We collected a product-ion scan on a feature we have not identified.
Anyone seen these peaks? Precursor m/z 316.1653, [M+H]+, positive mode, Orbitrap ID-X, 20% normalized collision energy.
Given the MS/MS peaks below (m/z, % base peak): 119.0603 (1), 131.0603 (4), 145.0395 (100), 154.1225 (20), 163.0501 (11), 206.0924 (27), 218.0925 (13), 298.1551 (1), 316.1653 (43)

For [M+H]+ the neutral molecule weighs 316.1653 - 1.0073 = 315.1580.
Q: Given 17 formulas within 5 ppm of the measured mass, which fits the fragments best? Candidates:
C17H21N3O3 -0.9 ppm, 100%
C12H22ClN7O +1.9 ppm, 35%
C11H22N7O2P +2.4 ppm, 35%
C10H18FN9O2 +4.0 ppm, 43%
Scoring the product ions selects C17H21N3O3 (mass error -0.9 ppm, RDBE 9).
Peak-by-peak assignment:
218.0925 C11H12N3O2+, loss of C6H10O
206.0924 C10H12N3O2+, loss of C7H10O
154.1225 C9H16NO+, loss of C8H6N2O2
145.0395 C8H5N2O+, loss of C9H17NO2
Fragment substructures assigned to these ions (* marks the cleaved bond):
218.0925 *CN(CCO*)C(=O)c1ccc2cccnn12
206.0924 *OCCN(*)C(=O)c1ccc2cccnn12
145.0395 *C(=O)c1ccc2cccnn12
Best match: O=C(c1ccc2cccnn12)N1CCOC2(CCOCC2)CC1 [C17H21N3O3]
